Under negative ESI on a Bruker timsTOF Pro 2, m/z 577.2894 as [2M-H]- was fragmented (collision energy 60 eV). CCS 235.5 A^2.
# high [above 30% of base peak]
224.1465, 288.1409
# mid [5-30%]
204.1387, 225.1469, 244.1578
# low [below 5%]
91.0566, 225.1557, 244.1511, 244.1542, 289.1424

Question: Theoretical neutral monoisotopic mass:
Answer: 289.1489
Question: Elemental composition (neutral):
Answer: C14H21F2NO3
Question: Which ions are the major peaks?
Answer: 204.1387 C13H18NO-
Question: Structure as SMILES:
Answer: CC1(C(=O)N2CCCC(C(=O)O)C2)CCC(F)(F)CC1
